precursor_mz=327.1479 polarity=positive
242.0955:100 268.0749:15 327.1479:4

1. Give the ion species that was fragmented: [M+H]+
2. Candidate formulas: C14H22N4O3S (-2.0 ppm), C12H16F2N8O (-2.7 ppm), C14H25ClF2N2S (+3.4 ppm); 19 CHNOPSFCl formulas within 5 ppm
3. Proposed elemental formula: C14H22N4O3S
4. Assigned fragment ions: 268.0749 C11H14N3O3S+, 242.0955 C10H16N3O2S+
5. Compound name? 3-({[(isopropylamino)carbonyl]amino}sulfonyl)-4-(1-piperidinyl)pyridine
6. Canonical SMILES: C1CCCN(c2ccncc2S(=O)(=O)NC(=O)NC(C)C)C1
7. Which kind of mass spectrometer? Orbitrap ID-X
8. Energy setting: NCE 20
